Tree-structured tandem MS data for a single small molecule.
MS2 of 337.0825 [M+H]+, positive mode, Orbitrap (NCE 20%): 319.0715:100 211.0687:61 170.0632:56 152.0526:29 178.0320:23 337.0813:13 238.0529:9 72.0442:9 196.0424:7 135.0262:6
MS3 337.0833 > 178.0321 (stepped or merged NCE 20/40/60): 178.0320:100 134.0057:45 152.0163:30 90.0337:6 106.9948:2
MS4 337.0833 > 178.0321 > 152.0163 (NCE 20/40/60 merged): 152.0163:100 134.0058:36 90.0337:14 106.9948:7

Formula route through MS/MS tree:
C13H16F3N2O3S+ -(C4H8F3NO2)-> C9H8NOS+ -(C2H2)-> C7H6NOS+
Formula	C13H15F3N2O3S
Smiles	O=C(CC(=O)N1CCOC(c2cccs2)C1)NCC(F)(F)F
Name	3-oxo-3-[2-(thiophen-2-yl)morpholin-4-yl]-N-(2,2,2-trifluoroethyl)propanamide
